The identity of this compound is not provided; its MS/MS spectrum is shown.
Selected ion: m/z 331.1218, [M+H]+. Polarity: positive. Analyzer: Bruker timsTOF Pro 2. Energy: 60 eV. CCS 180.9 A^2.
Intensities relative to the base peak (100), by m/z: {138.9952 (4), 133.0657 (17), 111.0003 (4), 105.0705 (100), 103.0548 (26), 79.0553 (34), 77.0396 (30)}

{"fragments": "105.0705 C8H9+, 79.0553 C6H7+, 77.0396 C6H5+", "diagnostic_ions": "77.0396 = phenyl", "formula": "C18H19ClN2O2", "smiles": "Cc1ccc(C)c(C(=O)NCCNC(=O)c2ccccc2Cl)c1"}
